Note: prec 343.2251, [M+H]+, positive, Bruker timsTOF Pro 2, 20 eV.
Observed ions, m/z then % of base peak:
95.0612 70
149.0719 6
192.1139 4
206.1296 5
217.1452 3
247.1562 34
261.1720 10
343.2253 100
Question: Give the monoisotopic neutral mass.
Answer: 342.2168
Question: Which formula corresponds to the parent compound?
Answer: C18H26N6O
Question: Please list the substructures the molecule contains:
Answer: amide, tertiary amine, aniline nitrogen, pyridine, pyrazole
Question: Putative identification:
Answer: N,N-dimethyl-6-{4-[(1-methyl-1H-pyrazol-4-yl)methyl]-1,4-diazepane-1-carbonyl}pyridin-3-amine
Question: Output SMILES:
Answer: CN(C)c1ccc(C(=O)N2CCCN(Cc3cnn(C)c3)CC2)nc1
